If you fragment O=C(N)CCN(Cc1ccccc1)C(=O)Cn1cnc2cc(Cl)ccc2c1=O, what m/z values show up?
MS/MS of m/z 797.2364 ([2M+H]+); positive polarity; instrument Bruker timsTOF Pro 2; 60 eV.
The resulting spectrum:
TALL: [221.012 [C10H6ClN2O2+], 179.119 [C10H15N2O+], 91.055 [C7H7+]]
SHORT: [181.016 [C8H6ClN2O+]]
Ion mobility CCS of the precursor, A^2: 264.6
